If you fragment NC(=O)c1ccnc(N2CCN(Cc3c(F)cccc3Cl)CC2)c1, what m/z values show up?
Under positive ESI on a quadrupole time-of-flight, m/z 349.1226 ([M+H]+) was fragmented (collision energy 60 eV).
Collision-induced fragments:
# strong [over 30%]
121.0400 [C6H5N2O+]	138.0666 [C6H8N3O+]	143.0066 [C7H5ClF+]	164.0825 [C8H10N3O+]
# medium [5 to 30%]
78.0341 [C5H4N+]	107.0294 [C7H4F+]	119.0609 [C7H7N2+]	147.0555 [C8H7N2O+]	150.0667 [C7H8N3O+]	162.0672
